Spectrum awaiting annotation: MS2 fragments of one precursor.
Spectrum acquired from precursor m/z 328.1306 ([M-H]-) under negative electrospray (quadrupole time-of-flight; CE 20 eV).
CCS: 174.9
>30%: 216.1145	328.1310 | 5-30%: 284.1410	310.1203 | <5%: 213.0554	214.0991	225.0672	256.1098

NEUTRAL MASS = 329.1376
PRECURSOR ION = C17H18N3O4-
FORMULA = C17H19N3O4
SMILES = n1c(CN(C(=O)C2CC2C(=O)O)C(C)C)[nH]c(=O)c2ccccc12
